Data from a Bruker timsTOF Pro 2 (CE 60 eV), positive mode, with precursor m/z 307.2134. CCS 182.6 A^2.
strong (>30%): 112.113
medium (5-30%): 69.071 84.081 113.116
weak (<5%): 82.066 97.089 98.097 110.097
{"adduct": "[M+H]+", "formula": "C16H26N4O2", "smiles": "O=C(c1cnn(CCN2CCCCC2)c1)N1CCCC(O)C1"}
